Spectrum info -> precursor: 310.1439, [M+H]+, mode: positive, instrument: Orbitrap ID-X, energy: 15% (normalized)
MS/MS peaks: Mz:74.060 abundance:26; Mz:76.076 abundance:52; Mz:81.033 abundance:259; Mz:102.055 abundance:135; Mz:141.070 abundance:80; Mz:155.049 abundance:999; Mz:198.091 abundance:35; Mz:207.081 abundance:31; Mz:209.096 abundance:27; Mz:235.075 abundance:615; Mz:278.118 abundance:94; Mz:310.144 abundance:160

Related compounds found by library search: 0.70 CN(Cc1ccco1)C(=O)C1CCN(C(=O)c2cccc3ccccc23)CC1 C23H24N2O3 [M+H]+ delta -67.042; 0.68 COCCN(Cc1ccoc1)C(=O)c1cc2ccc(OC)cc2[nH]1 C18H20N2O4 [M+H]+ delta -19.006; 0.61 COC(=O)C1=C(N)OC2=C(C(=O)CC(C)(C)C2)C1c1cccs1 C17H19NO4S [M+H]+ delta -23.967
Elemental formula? C19H19NO3
MS2 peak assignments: 278.118 C18H16NO2+, 235.075 C16H11O2+, 198.091 C13H12NO+, 155.049 C11H7O+, 102.055 C4H8NO2+, 81.033 C5H5O+, 76.076 C3H10NO+
Sum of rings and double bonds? 11
Identify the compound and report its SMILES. c1ccc2ccccc2c1C(=O)N(CCOC)Cc1ccoc1
